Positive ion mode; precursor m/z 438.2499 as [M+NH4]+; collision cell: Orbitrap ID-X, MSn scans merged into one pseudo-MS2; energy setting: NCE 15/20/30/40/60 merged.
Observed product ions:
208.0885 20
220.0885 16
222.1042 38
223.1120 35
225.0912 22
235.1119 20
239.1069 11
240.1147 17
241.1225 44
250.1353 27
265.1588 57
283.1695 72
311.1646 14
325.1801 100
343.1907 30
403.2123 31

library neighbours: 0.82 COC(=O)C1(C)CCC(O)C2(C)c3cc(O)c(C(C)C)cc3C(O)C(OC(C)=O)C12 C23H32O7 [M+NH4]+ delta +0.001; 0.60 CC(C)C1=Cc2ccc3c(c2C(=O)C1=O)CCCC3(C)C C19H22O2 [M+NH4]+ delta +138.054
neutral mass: 420.2148
candidate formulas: C24H36O2S2 (+1.0 ppm), C17H34F2O9 (-2.4 ppm), C23H32O7 (+3.0 ppm); 52 CHNOPSFCl formulas within 5 ppm
formula: C23H32O7
groups: ester; phenol; alcohol; methoxy; benzene ring
name: Methyl 6-(acetyloxy)-1,7,11-trihydroxyabieta-8(14),9(11),12-trien-18-oate
smiles: COC(=O)C1(C)CCC(O)C2(C)c3c(O)cc(C(C)C)cc3C(O)C(OC(C)=O)C12
